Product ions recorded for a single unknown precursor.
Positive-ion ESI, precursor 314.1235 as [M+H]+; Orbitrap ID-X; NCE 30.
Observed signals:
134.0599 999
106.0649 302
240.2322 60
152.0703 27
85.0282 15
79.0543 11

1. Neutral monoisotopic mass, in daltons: 313.1162
2. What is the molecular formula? C14H19NO7
3. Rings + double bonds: 6
4. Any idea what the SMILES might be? NC(=O)C(OC1OC(CO)C(O)C(O)C1O)c1ccccc1
